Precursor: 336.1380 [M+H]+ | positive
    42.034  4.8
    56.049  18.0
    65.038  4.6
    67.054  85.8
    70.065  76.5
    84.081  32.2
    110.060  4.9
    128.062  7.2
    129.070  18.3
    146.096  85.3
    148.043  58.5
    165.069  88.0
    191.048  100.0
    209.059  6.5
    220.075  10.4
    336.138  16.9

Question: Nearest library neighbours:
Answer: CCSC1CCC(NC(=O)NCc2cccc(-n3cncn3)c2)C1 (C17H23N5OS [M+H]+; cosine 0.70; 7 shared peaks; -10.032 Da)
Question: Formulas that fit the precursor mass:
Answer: C8H23ClFN7O2S (+0.2 ppm), C24H17NO (-0.9 ppm), C16H21N3O3S (+1.1 ppm), C11H16F3N7O2 (-3.1 ppm), C12H20F2N5O2P (-4.6 ppm); 31 CHNOPSFCl formulas within 5 ppm
Question: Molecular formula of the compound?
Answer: C16H21N3O3S
Question: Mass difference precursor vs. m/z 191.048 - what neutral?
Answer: C10H11N
Question: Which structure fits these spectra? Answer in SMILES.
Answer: NS(=O)(=O)CC1CCCN1C(=O)NC1C2Cc3ccccc3C21
Question: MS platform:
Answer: Orbitrap ID-X, MSn scans merged into one pseudo-MS2
Question: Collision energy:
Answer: NCE 15/20/40/60 merged
